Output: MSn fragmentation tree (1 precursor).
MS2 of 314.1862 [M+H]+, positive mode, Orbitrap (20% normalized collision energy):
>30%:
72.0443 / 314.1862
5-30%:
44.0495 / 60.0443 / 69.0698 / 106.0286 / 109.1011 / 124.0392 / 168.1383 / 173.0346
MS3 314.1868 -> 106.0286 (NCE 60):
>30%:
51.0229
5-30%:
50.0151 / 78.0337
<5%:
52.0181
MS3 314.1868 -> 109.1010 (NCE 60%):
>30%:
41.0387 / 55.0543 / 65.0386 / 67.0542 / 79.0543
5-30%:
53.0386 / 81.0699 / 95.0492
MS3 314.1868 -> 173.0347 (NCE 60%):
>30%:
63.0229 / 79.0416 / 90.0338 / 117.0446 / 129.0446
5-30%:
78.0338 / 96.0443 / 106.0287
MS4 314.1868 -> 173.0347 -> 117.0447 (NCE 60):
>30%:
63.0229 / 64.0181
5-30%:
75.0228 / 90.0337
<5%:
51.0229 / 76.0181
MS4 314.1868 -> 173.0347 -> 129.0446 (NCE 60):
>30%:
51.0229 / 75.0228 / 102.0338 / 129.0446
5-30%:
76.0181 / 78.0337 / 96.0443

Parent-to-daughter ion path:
C18H24N3O2+ -(C10H11N3O2)-> C8H13+
C18H24N3O2+ -(C9H19N)-> C9H5N2O2+ -(C2O2)-> C7H5N2+
C18H24N3O2+ -(C9H19N)-> C9H5N2O2+ -(CO2)-> C8H5N2+
1. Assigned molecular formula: C18H23N3O2
2. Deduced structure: CN(CCC1CCCCC1)C(=O)c1cc(-c2cccnc2)on1
